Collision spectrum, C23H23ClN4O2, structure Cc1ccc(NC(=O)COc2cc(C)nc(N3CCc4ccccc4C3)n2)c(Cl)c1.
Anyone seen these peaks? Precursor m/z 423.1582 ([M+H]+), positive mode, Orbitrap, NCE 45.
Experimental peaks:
**Tall** 242.129 [C14H16N3O+]
**Medium** 117.070 [C9H9+], 138.066 [C6H8N3O+], 224.119 [C14H14N3+], 240.114 [C14H14N3O+]
**Short** 154.042 [C8H9ClN+]
